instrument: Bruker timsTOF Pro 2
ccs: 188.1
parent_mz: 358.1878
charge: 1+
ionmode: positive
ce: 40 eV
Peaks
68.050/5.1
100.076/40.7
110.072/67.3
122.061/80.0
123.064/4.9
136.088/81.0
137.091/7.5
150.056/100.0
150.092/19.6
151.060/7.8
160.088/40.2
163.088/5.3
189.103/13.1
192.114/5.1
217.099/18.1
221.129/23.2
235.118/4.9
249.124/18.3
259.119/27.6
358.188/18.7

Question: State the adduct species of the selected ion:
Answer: [M+H]+
Question: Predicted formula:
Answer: C18H23N5O3
Question: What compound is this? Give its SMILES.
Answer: COC1CC(c2nnc3n2CCC3)N(C(=O)c2noc3c2CCCC3)C1
